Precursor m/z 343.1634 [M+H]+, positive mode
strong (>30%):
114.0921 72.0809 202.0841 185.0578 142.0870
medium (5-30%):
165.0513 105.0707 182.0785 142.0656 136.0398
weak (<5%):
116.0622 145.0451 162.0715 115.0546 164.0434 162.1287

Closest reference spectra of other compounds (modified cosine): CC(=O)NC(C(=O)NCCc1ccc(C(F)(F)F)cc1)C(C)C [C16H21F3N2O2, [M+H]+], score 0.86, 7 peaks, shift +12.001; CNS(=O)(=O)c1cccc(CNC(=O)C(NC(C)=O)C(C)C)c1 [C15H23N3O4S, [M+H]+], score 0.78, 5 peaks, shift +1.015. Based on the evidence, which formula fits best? C17H21F3N2O2. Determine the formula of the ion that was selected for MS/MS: C17H22F3N2O2+. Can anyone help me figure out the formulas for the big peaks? 202.0841 C10H11F3N+, 114.0921 C6H12NO+, 72.0809 C4H10N+. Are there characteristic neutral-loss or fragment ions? 72.0809 = valine immonium. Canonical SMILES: CC(=O)NC(C(=O)NC1CC1c1ccccc1C(F)(F)F)C(C)C. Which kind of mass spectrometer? Bruker timsTOF Pro 2. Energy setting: 20/40/60 eV combined. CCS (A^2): 176.6.
